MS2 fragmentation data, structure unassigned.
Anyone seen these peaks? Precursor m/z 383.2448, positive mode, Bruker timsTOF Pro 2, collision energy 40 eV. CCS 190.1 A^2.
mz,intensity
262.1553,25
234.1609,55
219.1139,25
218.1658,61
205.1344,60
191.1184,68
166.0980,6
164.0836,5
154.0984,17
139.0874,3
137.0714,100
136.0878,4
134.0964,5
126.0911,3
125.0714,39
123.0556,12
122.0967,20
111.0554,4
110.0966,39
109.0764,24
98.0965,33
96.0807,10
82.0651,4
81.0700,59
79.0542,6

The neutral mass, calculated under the [M+H]+ assumption, is 383.2448 - 1.0073 = 382.2375 Da.
10 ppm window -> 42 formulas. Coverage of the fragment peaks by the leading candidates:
C19H31FN4O3 -1.3 ppm, 100%
C22H30N4O2 +1.7 ppm, 100%
C17H31ClN8 +3.9 ppm, 87%
C15H27FN10O +5.7 ppm, 96%
C19H34N4O2S -7.1 ppm, 100%
Rather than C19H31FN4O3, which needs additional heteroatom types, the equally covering C22H30N4O2 is selected (+1.7 ppm, RDBE 10).
Product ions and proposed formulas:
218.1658 C13H20N3+, loss of C9H11NO2
205.1344 C12H17N2O+, loss of C10H14N2O
191.1184 C11H15N2O+, loss of C11H16N2O
137.0714 C7H9N2O+, loss of C15H22N2O
81.0700 C6H9+, loss of C16H22N4O2
What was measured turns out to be Cc1ccc(NC(=O)C2(CNC(=O)C3(C#N)CCCNC3)CCCC2)cc1C, i.e. C22H30N4O2.
